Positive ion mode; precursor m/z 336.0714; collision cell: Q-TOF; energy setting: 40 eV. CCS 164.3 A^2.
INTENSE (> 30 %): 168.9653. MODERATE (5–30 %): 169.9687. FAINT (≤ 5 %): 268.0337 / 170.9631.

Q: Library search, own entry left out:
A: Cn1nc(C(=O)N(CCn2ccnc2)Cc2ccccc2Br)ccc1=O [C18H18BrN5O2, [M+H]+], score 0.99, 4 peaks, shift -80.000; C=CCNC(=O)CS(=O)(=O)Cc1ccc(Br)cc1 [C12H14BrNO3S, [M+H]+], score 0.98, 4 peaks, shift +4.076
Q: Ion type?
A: [M+H]+
Q: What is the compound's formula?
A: C15H18BrN3O
Q: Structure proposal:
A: CCC(=O)N(CCn1ccnc1)Cc1ccccc1Br
